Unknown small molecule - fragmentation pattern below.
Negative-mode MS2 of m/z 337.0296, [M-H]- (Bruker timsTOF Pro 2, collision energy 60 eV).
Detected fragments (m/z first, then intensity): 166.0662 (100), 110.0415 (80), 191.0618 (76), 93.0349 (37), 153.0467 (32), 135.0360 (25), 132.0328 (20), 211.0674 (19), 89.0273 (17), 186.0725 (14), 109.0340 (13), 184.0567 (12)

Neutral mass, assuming [M-H]-: 337.0296 + 1.0073 = 338.0369 Da.
Of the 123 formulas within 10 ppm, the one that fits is C14H11FN2O5S (-1.2 ppm, RDBE 10).
The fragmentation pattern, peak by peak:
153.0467 C7H6FN2O-, loss of C7H4O4S
135.0360 C7H4FN2-, loss of C7H6O5S
132.0328 C7H4N2O-, loss of C7H6FO4S
110.0415 C6H5FN-, loss of C8H5NO5S
93.0349 C6H5O-, loss of C8H5FN2O4S
Result: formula C14H11FN2O5S, SMILES NC(=O)c1ccc(NS(=O)(=O)c2ccc(C(=O)O)cc2)c(F)c1
